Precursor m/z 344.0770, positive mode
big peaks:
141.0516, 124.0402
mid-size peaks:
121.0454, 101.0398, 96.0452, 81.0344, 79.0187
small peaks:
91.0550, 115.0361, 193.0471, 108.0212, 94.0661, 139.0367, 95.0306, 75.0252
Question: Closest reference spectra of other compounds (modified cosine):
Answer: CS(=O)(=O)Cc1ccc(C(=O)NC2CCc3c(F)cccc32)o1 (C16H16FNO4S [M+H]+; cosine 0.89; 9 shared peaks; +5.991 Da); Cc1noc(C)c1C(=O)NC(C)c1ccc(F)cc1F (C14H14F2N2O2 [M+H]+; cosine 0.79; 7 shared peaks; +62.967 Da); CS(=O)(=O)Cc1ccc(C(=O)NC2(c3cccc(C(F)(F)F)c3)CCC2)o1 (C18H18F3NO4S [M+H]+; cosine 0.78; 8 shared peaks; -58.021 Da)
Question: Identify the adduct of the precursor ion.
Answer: [M+H]+
Question: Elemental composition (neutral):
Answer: C15H15F2NO4S
Question: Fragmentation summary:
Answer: 141.0516 C8H7F2+
Question: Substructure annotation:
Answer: amide; sulfone; benzene ring; furan; aryl fluoride
Question: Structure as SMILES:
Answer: CC(NC(=O)c1ccc(CS(C)(=O)=O)o1)c1ccc(F)c(F)c1
Question: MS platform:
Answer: Bruker timsTOF Pro 2
Question: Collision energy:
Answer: 40 eV
Question: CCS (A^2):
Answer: 177.7
